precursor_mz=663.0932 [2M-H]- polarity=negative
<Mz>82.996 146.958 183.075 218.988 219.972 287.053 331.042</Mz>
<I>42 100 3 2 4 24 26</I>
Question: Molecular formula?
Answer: C12H16N2O5S2
Question: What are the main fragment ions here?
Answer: 287.053 C11H15N2O3S2-; 146.958 C4H3O2S2-; 82.996 C4H3S-
Question: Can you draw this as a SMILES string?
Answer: O=C(O)C1CCCN(C(=O)CNS(=O)(=O)c2cccs2)C1
Question: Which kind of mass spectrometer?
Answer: Bruker timsTOF Pro 2
Question: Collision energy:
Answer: 60 eV
Question: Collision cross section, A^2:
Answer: 230.5
